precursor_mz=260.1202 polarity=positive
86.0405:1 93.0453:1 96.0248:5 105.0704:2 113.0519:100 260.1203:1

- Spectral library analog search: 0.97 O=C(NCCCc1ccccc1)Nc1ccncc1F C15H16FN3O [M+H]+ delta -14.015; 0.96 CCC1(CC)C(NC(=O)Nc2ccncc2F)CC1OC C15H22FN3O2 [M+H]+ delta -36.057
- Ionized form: [M+H]+
- Determine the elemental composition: C14H14FN3O
- Key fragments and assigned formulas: 113.0519 C5H6FN2+; 96.0248 C5H3FN+
- Please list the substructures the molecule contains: urea, benzene ring, pyridine, aryl fluoride
- Structural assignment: CC(NC(=O)Nc1ccncc1F)c1ccccc1
- Which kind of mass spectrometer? Bruker timsTOF Pro 2
- CE: stepped 20/40/60 eV
- CCS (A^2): 160.9
